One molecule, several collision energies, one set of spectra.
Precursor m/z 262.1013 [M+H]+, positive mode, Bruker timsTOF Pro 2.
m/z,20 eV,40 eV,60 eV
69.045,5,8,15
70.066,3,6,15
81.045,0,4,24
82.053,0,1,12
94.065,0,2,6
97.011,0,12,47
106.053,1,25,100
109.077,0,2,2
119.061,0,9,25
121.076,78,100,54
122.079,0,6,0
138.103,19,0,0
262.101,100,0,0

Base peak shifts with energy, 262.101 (C13H16N3OS+) first, then 106.053 (C6H6N2+) at the top of the ramp.
{"fragments": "138.103 C7H12N3+, 121.076 C7H9N2+, 119.061 C7H7N2+, 106.053 C6H6N2+, 97.011 C5H5S+, 82.053 C4H6N2+, 81.045 C4H5N2+, 70.066 C4H8N+", "formula": "C13H15N3OS", "smiles": "O=C(Cc1cccs1)N1CCCC1c1ncc[nH]1"}
